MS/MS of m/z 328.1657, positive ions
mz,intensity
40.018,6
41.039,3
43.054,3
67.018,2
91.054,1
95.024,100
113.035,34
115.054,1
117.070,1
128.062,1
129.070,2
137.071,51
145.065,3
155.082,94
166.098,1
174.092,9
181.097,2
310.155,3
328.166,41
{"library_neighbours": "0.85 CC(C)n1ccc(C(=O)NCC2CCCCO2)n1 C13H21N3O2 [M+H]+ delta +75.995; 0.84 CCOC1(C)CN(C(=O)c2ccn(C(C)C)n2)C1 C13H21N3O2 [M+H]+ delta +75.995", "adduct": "[M+H]+", "formula": "C18H21N3O3", "smiles": "CC(C)n1ccc(C(=O)N2CC(C(=O)O)C(c3ccccc3)C2)n1", "name": "(3S,4R)-4-phenyl-1-[1-(propan-2-yl)-1H-pyrazole-3-carbonyl]pyrrolidine-3-carboxylic acid", "instrument": "Orbitrap ID-X, MSn scans merged into one pseudo-MS2", "collision_energy": "NCE 20/30/40/60 merged"}
